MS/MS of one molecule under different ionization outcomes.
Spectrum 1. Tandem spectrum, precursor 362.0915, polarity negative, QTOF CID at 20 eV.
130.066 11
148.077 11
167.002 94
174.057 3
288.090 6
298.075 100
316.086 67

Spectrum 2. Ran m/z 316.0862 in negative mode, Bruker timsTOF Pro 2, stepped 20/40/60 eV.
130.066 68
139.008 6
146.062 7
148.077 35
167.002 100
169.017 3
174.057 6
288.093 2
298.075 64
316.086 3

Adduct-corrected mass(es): 317.0933 from 362.0915 as [M+HCOO]-, 317.0935 from 316.0862 as [M-H]-.
Q: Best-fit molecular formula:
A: C16H16ClN3O2
Q: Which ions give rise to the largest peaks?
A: from the [M+HCOO]- precursor, 316.086 C16H15ClN3O2-, 298.075 C16H13ClN3O-, 167.002 C7H4ClN2O-, 148.077 C9H10NO-, 130.066 C9H8N-
Q: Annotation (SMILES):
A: O=C(NCc1ccc(Cl)cn1)NC1c2ccccc2CC1O
